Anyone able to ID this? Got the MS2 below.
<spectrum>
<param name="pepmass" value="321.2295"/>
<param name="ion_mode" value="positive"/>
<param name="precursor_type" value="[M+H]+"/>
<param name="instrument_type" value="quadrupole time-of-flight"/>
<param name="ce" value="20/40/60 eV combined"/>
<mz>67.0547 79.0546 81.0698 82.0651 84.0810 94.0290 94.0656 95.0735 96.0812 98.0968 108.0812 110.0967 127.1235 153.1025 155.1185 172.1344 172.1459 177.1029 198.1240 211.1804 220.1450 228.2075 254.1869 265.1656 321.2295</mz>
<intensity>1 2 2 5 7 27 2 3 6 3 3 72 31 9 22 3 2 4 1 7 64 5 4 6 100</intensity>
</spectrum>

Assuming [M+H]+, subtracting the adduct gives 321.2295 - 1.0073 = 320.2222 Da for the neutral.
Formula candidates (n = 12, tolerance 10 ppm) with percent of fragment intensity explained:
C17H28N4O2 +3.1 ppm, 100%
C12H29ClN8 +5.8 ppm, 74%
C10H25FN10O +7.9 ppm, 84%
Assigned: C17H28N4O2; ppm error +3.1; rings + double bonds 6.
MS2 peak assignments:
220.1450 C12H18N3O+, loss of C5H11NO
155.1185 C8H15N2O+, loss of C9H14N2O
153.1025 C8H13N2O+, loss of C9H16N2O
127.1235 C7H15N2+, loss of C10H14N2O2
110.0967 C7H12N+, loss of C10H17N3O2
94.0290 C5H4NO+, loss of C12H25N3O
84.0810 C5H10N+, loss of C12H19N3O2; tetrahydropyridinium (piperidine type)
Substructures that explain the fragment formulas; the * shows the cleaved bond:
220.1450 *CN1CCC(CNC(=O)c2ccc[nH]2)CC1
127.1235 *CN1CCC(CN*)CC1
110.0967 *CC1CCN(C*)CC1
94.0290 *C(=O)c1ccc[nH]1
So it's CC(C)(C)NC(=O)CN1CCC(CNC(=O)c2ccc[nH]2)CC1, which fits C17H28N4O2.
